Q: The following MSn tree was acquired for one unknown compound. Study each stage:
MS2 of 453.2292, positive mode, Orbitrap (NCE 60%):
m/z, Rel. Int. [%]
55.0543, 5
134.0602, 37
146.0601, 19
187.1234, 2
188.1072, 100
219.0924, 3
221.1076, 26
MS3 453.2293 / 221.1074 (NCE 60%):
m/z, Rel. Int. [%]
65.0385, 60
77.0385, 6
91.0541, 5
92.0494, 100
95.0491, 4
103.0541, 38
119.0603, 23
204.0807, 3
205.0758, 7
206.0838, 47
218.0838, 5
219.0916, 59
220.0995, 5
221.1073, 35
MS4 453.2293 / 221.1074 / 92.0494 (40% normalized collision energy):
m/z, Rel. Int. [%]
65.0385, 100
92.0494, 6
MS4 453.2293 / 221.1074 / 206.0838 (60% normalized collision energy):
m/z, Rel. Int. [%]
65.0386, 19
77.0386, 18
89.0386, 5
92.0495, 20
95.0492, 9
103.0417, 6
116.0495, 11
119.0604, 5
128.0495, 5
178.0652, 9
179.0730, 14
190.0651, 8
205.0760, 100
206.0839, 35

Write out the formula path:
C28H29N4O2+, minus C13H16N2O2 gives C15H13N2+, minus C9H7N gives C6H6N+
C28H29N4O2+, minus C13H16N2O2 gives C15H13N2+, minus CH3 gives C14H10N2+
Q: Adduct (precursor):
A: [M+H]+
Q: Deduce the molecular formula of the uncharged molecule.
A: C28H28N4O2
Q: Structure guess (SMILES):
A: CC(C)C(C(=O)NC(Cc1ccccc1)c1nc2ccccc2[nH]1)N1Cc2ccccc2C1=O
